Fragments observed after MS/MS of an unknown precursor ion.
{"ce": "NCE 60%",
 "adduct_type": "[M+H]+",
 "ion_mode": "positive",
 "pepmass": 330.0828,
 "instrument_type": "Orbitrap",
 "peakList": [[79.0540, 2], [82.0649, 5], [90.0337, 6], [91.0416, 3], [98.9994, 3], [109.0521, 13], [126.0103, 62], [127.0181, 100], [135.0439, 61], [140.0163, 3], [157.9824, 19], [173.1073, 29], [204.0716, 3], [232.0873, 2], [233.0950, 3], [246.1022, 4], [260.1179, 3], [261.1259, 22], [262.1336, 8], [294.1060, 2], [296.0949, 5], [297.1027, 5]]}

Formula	C17H16ClN3S
Smiles	N#Cc1cc2c(nc1SCc1ccc(Cl)nc1)CCCCC2
